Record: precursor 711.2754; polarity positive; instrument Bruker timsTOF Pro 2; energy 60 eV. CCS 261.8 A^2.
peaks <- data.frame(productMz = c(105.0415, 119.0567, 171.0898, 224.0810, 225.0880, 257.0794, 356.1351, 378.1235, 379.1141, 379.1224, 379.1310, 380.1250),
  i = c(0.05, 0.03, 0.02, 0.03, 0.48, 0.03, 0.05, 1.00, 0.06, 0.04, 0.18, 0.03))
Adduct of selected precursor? [2M+H]+
Formula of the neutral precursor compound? C19H18FN3O3
SMILES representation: Cc1c(NC(=O)COc2ccc(F)cc2)c(=O)n(-c2ccccc2)n1C
